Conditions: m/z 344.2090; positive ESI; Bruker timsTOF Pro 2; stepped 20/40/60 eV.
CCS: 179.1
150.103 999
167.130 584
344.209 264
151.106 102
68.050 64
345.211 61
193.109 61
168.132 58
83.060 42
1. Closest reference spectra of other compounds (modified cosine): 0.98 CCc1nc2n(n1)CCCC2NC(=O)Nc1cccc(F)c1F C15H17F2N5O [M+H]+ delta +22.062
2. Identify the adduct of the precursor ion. [M+H]+
3. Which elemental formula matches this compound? C18H25N5O2
4. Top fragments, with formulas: 167.130 C8H15N4+, 150.103 C8H12N3+, 68.050 C4H6N+
5. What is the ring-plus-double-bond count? 9
6. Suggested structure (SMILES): CCc1nc2n(n1)CCCC2NC(=O)NCCOc1ccccc1C
